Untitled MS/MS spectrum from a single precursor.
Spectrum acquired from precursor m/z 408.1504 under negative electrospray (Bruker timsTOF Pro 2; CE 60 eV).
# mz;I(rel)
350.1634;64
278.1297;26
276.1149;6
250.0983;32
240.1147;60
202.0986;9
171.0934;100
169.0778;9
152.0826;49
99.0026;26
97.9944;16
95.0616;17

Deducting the [M-H]- adduct from the precursor gives 408.1504 + 1.0073 = 409.1577 Da.
Formula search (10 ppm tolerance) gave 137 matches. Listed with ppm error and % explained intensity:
C21H29ClNO3P +0.8 ppm, 100%
C21H23N5O2S +1.1 ppm, 100%
C18H24FN5O3S -1.7 ppm, 100%
Product-ion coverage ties C21H23N5O2S with C21H29ClNO3P; formula assigned as C21H23N5O2S (+1.1 ppm, RDBE 13).
Peak-by-peak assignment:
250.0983 C15H12N3O-, loss of C6H10N2OS
240.1147 C14H14N3O-, loss of C7H8N2OS
171.0934 C11H11N2-, loss of C10H11N3O2S
152.0826 C7H10N3O-, loss of C14H12N2OS
99.0026 C3H3N2S-, loss of C18H19N3O2
Which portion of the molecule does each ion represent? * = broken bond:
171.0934 *c1c(C)nn(-c2ccccc2)c1C
99.0026 *Nc1nccs1
The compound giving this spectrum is 1-(3,5-dimethyl-1-phenyl-1H-pyrazole-4-carbonyl)-N-(1,3-thiazol-2-yl)piperidine-3-carboxamide, C21H23N5O2S, SMILES Cc1nn(-c2ccccc2)c(C)c1C(=O)N1CCCC(C(=O)Nc2nccs2)C1.
